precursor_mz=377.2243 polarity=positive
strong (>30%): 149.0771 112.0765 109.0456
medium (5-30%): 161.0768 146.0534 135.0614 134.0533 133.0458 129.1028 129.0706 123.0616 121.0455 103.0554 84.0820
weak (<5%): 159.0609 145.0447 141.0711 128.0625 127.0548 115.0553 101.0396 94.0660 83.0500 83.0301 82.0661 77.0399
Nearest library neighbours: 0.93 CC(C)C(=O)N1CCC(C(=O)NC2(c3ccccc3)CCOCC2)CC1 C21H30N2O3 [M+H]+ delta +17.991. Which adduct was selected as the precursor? [M+H]+. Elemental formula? C21H29FN2O3. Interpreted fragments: 149.0771 C10H10F+; 146.0534 C10H7F+; 135.0614 C9H8F+; 134.0533 C9H7F+; 121.0455 C8H6F+; 112.0765 C6H10NO+; 109.0456 C7H6F+; 84.0820 C5H10N+. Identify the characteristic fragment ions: 109.0456 = fluorobenzyl; 84.0820 = tetrahydropyridinium (piperidine type). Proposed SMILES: CC(C)C(=O)N1CCC(C(=O)NC2(c3cccc(F)c3)CCOCC2)CC1. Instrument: Bruker timsTOF Pro 2. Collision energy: 60 eV. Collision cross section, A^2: 185.9.
